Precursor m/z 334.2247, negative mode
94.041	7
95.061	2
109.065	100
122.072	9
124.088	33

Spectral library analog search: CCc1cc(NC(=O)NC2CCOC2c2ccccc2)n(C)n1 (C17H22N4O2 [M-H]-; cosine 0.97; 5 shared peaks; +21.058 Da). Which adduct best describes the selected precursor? [M-H]-. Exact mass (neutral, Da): 335.2321. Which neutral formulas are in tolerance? C17H29N5O2 (-0.4 ppm), C16H33NO6 (+3.5 ppm), C15H34N3O3P (-5.4 ppm); 9 CHNOPSFCl formulas within 10 ppm. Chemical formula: C17H29N5O2. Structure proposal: CCc1cc(NC(=O)NC2CCN(CC3CCOC3)CC2)n(C)n1. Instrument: Bruker timsTOF Pro 2. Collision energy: 60 eV. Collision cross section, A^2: 200.4.
